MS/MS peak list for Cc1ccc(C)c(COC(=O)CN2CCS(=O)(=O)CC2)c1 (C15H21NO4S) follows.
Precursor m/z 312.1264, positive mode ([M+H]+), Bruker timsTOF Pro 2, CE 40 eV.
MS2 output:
strong (> 30 %): 119.086. medium (5–30 %): 91.054; 93.069; 117.070. weak (≤ 5 %): 103.055.
CCS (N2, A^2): 225.2
